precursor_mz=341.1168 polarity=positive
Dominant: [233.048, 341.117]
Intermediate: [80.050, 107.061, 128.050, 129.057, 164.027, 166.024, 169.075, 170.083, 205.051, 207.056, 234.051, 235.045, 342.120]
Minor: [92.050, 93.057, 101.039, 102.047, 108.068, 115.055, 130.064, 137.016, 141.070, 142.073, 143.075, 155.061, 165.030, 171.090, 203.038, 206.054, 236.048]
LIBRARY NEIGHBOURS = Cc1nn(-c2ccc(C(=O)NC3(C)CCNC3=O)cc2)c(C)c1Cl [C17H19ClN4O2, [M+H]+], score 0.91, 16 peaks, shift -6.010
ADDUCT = [M+H]+
FORMULA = C18H17ClN4O
FRAGMENTS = 233.048 C12H10ClN2O+; 170.083 C11H10N2+; 169.075 C11H9N2+; 107.061 C6H7N2+; 80.050 C5H6N+
NAME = 4-(4-chloro-3,5-dimethyl-1H-pyrazol-1-yl)-N-[(pyridin-4-yl)methyl]benzamide
SMILES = c1cc(CNC(=O)c2ccc(-n3nc(C)c(Cl)c3C)cc2)ccn1
INSTRUMENT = Bruker timsTOF Pro 2
COLLISION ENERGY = 20/40/60 eV combined
CCS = 197.5
